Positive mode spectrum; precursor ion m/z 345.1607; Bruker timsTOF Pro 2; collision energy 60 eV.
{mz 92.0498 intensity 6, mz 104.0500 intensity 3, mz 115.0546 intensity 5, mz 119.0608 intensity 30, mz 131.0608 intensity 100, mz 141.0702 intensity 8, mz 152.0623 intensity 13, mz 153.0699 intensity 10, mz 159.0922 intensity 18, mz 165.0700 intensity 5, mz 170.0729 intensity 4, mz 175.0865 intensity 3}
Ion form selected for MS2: [M+H]+. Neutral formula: C22H20N2O2. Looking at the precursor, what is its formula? C22H21N2O2+. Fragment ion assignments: 159.0922 C10H11N2+; 131.0608 C8H7N2+; 119.0608 C7H7N2+. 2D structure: OC(COc1ccc(-c2ccccc2)cc1)Cn1cnc2ccccc21.
